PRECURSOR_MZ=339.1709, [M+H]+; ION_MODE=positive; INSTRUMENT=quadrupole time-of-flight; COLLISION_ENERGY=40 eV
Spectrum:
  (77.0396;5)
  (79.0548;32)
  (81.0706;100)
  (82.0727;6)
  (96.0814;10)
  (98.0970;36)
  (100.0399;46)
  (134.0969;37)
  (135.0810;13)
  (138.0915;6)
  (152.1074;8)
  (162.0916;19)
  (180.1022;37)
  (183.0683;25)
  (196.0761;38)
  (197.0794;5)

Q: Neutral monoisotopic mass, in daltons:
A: 338.1630
Q: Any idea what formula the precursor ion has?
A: C20H23N2O3+
Q: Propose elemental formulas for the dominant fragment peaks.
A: 196.0761 C13H10NO+; 183.0683 C12H9NO+; 180.1022 C10H14NO2+; 134.0969 C9H12N+; 98.0970 C6H12N+
Q: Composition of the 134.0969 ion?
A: C9H12N+
Q: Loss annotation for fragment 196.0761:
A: C7H13NO2
Q: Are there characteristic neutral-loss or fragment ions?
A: 77.0396 = phenyl
Q: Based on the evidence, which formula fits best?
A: C20H22N2O3
Q: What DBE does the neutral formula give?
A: 11
Q: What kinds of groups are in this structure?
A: amide, phenol, benzene ring
Q: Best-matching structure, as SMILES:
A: CC(C)(C)c1cnc(CCC(=O)Nc2cccc3ccc(O)cc23)o1
